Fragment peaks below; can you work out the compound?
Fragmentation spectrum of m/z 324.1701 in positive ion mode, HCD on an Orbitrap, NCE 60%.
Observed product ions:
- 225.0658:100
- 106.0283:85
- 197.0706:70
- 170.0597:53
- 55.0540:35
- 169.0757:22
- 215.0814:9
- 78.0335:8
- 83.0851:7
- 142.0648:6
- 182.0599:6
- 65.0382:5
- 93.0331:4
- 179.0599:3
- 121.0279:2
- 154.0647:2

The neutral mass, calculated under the [M+H]+ assumption, is 324.1701 - 1.0073 = 323.1628 Da.
For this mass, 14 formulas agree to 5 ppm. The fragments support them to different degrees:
C9H19F2N9O2 -0.5 ppm, 79%
C19H21N3O2 -1.7 ppm, 100%
C10H23FN7O2P -2.1 ppm, 78%
Highest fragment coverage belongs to C19H21N3O2, which deviates by -1.7 ppm and has RDBE 11.
Given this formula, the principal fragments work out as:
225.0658 C13H9N2O2+, loss of C6H13N
197.0706 C12H9N2O+, loss of C7H13NO
170.0597 C11H8NO+, loss of C8H14N2O
106.0283 C6H4NO+, loss of C13H18N2O
55.0540 C4H7+, loss of C15H15N3O2
Substructure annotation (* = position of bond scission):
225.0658 *C(=O)c1cccc(NC(=O)c2cccnc2)c1
197.0706 *c1cccc(NC(=O)c2cccnc2)c1
106.0283 *C(=O)c1cccnc1
These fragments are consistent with N-{3-[(cyclohexylamino)carbonyl]phenyl}nicotinamide, C19H21N3O2 (O=C(Nc1cccc(C(=O)NC2CCCCC2)c1)c1cccnc1).
